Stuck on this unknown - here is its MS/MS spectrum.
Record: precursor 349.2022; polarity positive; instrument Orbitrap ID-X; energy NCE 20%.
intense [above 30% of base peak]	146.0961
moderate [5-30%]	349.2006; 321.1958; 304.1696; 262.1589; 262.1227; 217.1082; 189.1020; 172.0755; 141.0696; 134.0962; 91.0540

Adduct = [M+H]+
Formula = C21H24N4O
Smiles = Cc1ccc(-n2cc(C(=O)NC(C)CCc3ccccc3)nn2)cc1C
